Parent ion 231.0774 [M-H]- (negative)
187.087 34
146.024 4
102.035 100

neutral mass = 232.0848
formula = C12H12N2O3
fragments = 187.087 C11H11N2O-
neutral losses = CO2 (carbon dioxide) to 187.087
smiles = CC(C)n1nc(C(=O)O)c2ccccc2c1=O
instrument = Orbitrap ID-X, MSn scans merged into one pseudo-MS2
collision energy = merged NCE 15/20/40/60
